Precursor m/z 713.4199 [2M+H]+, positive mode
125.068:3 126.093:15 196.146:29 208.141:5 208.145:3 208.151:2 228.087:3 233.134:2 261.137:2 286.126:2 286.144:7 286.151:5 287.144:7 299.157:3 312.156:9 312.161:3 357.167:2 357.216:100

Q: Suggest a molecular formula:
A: C17H24N8O
Q: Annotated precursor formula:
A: C34H49N16O2+
Q: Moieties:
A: tertiary amine, morpholine, imidazole, pyrazole, pyrimidine
Q: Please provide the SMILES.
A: CCN1CCOC(CNc2ncnc3c2cnn3C)C1c1cncn1C
Q: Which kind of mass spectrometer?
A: Bruker timsTOF Pro 2
Q: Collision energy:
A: 40 eV
Q: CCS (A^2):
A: 255.3
